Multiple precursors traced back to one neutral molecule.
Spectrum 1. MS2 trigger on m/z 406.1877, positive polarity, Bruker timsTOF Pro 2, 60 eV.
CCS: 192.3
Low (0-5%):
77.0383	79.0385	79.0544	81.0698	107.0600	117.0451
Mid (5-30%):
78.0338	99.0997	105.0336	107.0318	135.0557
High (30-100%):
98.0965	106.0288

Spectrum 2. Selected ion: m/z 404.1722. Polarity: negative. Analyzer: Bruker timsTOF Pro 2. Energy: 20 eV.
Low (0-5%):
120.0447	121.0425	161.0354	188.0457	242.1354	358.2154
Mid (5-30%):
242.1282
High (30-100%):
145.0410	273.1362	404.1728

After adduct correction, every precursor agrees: 405.1804 from 406.1877 as [M+H]+, 405.1795 from 404.1722 as [M-H]-.
1. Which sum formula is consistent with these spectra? C22H23N5O3
2. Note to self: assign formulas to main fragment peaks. from the [M+H]+ precursor, 135.0557 C7H7N2O+; 106.0288 C6H4NO+; 105.0336 C7H5O+; 98.0965 C6H12N+; 78.0338 C5H4N+
3. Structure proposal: O=C(NCC(=O)N1CCCCCC1c1noc(-c2ccccc2)n1)c1cccnc1
